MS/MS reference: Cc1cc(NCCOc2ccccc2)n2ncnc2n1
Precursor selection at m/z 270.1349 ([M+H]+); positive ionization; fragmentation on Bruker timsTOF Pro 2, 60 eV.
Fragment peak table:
S (over 30%)	122.0591 109.0518
M (5 to 30%)	108.0436 77.0393 [C6H5+] 121.0518 [C5H5N4+] 149.0701 84.0437 95.0483 [C6H7O+] 91.0546 [C7H7+] 134.0466 [C5H4N5+] 108.0564 83.0484
W (up to 5%)	176.0936 [C8H10N5+] 82.0408 148.0624 [C6H6N5+] 103.0547 [C8H7+]
CCS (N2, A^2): 162.4
